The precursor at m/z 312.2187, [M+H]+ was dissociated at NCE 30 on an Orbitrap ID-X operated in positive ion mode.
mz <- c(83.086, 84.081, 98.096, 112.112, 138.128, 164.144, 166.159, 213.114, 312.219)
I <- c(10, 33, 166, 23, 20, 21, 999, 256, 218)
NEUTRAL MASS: 311.2110
PRECURSOR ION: C18H26N5+
FRAGMENTS: 213.114 C12H13N4+; 166.159 C11H20N+; 98.096 C6H12N+
DIAGNOSTIC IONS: 84.081 = tetrahydropyridinium (piperidine type)
FORMULA: C18H25N5
RDBE: 9
GROUPS: tertiary amine; aniline nitrogen; pyridine; piperidine; pyrimidine
SMILES: c1cc2c(NC3CCN(CC4CCCC4)CC3)ncnc2cn1
